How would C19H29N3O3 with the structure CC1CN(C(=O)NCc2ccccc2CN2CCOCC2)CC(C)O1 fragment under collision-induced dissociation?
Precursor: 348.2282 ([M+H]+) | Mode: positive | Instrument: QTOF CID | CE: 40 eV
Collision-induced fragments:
84.0448 (22)[C4H6NO+]  86.0606 (4)[C4H8NO+]  91.0548 (4)[C7H7+]  105.0709 (22)[C8H9+]  114.0561 (3)[C5H8NO2+]
114.0927 (3)[C6H12NO+]  118.0662 (6)[C8H8N+]  119.0500 (6)[C8H7O+]  142.0872 (29)[C7H12NO2+]  146.0611 (100)[C9H8NO+]
190.1236 (22)[C12H16NO+]  233.1291 (44)[C13H17N2O2+]
CCS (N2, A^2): 185.3
